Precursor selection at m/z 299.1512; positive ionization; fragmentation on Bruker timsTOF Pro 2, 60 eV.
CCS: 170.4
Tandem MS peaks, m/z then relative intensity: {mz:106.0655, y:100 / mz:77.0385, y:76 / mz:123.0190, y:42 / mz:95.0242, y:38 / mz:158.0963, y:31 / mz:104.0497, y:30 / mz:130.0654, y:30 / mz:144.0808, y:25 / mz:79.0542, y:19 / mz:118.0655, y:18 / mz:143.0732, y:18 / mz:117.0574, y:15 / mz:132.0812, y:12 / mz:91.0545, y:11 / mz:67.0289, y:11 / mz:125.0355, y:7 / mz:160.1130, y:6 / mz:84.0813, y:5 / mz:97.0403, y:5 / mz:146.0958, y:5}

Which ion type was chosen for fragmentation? [M+H]+
Anyone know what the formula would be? C16H18N4O2
Q: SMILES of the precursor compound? O=C(NCC1CCN(c2ccccc2)C1)c1ccc(=O)[nH]n1
